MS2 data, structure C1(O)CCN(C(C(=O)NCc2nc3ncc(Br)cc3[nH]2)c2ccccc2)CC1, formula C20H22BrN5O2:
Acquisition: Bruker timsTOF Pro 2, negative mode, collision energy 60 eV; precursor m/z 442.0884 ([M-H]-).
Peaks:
78.9195:19 116.0247:2 144.0439:4 195.9516:33 208.9595:31 222.9620:11 224.9781:100 250.9561:3
CCS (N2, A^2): 200.7
